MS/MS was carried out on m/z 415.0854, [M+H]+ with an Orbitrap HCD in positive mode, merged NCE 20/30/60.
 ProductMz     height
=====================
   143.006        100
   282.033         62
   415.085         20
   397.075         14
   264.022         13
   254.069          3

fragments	397.075 C21H15ClFN2O3+, 264.022 C13H8ClFNO2+, 143.006 C7H5ClF+
formula	C21H16ClFN2O4
smiles	O=C(Nc1ccc2c(c1)OCCO2)c1cccn(Cc2c(F)cccc2Cl)c1=O
